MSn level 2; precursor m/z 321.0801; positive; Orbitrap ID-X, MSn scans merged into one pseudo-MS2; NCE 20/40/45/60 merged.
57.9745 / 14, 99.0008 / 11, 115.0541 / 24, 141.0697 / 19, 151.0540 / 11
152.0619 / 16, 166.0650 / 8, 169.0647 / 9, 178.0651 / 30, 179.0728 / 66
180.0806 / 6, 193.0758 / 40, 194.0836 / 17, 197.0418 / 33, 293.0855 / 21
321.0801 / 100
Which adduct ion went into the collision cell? [M+H]+. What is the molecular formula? C17H12N4OS. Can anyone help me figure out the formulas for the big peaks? 293.0855 C16H13N4S+; 152.0619 C12H8+; 151.0540 C12H7+. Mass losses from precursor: CO (carbon monoxide) to 293.0855. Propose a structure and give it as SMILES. c1(-c2ccc(-c3nn4c(=O)c(C)nnc4s3)cc2)ccccc1. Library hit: 7-biphenyl-4-yl-3-methyl-4H-[1,3,4]thiadiazolo[2,3-c][1,2,4]triazin-4-one.
